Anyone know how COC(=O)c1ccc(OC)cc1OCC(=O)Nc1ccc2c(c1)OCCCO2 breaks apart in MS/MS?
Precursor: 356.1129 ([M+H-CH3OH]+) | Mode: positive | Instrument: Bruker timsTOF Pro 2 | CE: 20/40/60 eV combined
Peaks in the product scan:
Major (above 30% of base peak)	151.039	178.087	312.124	328.118	356.114
Moderate (5-30%)	92.050	95.049	120.045	136.040	137.047	137.060	148.040	150.055	164.072	165.055	204.066	206.082
Minor (below 5%)	93.034	108.021	108.045
